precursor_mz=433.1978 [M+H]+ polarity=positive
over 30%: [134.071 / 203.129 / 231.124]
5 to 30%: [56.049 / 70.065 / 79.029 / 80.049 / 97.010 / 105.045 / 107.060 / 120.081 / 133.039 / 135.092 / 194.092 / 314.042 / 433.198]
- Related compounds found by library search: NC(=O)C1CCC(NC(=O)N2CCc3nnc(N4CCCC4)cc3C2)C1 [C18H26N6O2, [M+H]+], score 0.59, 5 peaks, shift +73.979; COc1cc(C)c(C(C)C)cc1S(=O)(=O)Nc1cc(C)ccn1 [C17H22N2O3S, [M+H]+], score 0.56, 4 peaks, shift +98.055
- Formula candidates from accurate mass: C23H24N6O3 (-1.1 ppm), C17H34FO9P (-4.5 ppm), C21H29N4O4P (-4.9 ppm); 82 CHNOPSFCl formulas within 5 ppm
- What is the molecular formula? C23H24N6O3
- Give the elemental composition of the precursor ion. C23H25N6O3+
- Peak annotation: 231.124 C12H15N4O+; 203.129 C11H15N4+; 134.071 C7H8N3+; 133.039 C7H5N2O+; 105.045 C6H5N2+
- Which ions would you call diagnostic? 70.065 = pyrrolinium (proline/pyrrolidine immonium)
- 2D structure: COc1ccccc1-c1ccc(=O)n(C2CN(C(=O)c3ccc(N4CCCC4)nn3)C2)n1
- Instrument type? Orbitrap ID-X, MSn scans merged into one pseudo-MS2
- Energy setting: NCE 20/30/40/60 merged
